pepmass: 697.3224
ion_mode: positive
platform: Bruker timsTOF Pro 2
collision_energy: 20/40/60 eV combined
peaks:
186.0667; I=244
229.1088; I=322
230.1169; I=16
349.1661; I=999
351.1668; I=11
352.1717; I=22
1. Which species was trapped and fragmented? [2M+H]+
2. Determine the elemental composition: C20H20N4O2
3. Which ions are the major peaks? 349.1661 C20H21N4O2+; 229.1088 C12H13N4O+; 186.0667 C10H8N3O+
4. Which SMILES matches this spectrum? n1nc(C)[nH]c1-c1ccc(C(=O)N2CCOCC2c2ccccc2)cc1
